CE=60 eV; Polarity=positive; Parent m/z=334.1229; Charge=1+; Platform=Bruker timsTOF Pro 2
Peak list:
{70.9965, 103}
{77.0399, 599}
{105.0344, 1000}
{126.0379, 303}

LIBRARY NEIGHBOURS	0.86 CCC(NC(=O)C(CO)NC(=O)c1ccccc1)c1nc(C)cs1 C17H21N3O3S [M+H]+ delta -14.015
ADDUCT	[M+H]+
FORMULA	C16H19N3O3S
FRAGMENTS	126.0379 C6H8NS+, 105.0344 C7H5O+, 77.0399 C6H5+
DIAGNOSTIC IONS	105.0344 = benzoyl; 77.0399 = phenyl
SMILES	CCc1nc(CNC(=O)C(CO)NC(=O)c2ccccc2)cs1
